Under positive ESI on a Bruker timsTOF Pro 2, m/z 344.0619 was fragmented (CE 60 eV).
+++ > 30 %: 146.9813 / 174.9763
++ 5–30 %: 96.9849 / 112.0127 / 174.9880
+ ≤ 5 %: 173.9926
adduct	[M+H]+
formula	C14H12ClF2N3O3
smiles	Cc1nnc(C2CN(C(=O)c3ccc(F)c(Cl)c3F)CCO2)o1
